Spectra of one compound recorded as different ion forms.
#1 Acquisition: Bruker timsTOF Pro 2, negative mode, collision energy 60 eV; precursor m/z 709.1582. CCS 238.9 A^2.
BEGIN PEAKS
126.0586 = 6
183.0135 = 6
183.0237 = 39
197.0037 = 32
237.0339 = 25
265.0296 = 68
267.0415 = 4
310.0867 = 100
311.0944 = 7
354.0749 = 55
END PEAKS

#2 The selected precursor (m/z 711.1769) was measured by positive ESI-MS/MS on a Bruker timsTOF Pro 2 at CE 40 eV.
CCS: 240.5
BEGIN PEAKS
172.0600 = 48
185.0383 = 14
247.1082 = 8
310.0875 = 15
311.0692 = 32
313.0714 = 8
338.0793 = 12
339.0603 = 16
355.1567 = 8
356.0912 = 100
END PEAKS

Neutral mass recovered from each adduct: 355.0827 from 709.1582 as [2M-H]-, 355.0848 from 711.1769 as [2M+H]+.
FORMULA: C14H17N3O6S
FRAGMENTS: from the [2M+H]+ precursor, 356.0912 C14H18N3O6S+; 247.1082 C13H15N2O3+; 172.0600 C7H10NO4+
SMILES: CN(CC(=O)O)C(=O)C1CC(=O)N(c2cccc(S(N)(=O)=O)c2)C1
